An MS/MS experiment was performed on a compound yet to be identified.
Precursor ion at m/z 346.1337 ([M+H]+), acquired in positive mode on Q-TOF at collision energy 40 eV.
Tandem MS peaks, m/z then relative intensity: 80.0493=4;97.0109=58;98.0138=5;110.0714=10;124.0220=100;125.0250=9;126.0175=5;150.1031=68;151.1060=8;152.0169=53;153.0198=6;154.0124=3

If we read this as [M+H]+, the neutral should be 346.1337 - 1.0073 = 345.1264 Da.
Accurate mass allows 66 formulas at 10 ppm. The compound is C16H19N5O2S (+1.4 ppm, 10 rings plus double bonds).
Which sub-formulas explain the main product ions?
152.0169 C7H6NOS+, loss of C9H14N4O
150.1031 C8H12N3+, loss of C8H8N2O2S
124.0220 C6H6NS+, loss of C10H14N4O2
110.0714 C5H8N3+, loss of C11H12N2O2S
80.0493 C5H6N+, loss of C11H14N4O2S
The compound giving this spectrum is 4-cyclopropyl-N-[1-(1-methyl-1H-pyrazol-3-yl)-2-oxopiperidin-3-yl]-1,3-thiazole-5-carboxamide, C16H19N5O2S, SMILES Cn1ccc(N2CCCC(NC(=O)c3scnc3C3CC3)C2=O)n1.
